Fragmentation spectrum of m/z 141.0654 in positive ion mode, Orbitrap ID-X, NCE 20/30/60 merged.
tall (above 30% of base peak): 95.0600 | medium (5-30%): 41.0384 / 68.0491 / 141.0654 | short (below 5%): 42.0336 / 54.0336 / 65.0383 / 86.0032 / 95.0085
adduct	[M+H]+
neutral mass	140.0586
precursor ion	C6H9N2O2+
fragments	95.0600 C5H7N2+
neutral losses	CH2O2 (formic acid (or H2O + CO)) to 95.0600
formula	C6H8N2O2
rdbe	4
groups	carboxylic acid; pyrazole
smiles	Cc1cnn(CC(=O)O)c1
name	2-(4-methyl-1H-pyrazol-1-yl)acetic acid
